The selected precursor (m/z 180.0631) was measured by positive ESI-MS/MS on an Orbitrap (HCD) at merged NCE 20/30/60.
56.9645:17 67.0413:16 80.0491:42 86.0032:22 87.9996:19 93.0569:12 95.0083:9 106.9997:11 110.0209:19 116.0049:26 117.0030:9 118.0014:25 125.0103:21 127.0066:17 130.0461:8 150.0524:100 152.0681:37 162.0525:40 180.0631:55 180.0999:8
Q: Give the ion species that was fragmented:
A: [M+H-H2O]+
Q: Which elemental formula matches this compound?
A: C7H10F3NO2
Q: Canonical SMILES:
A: O=C(O)C1CCN(CC(F)(F)F)C1
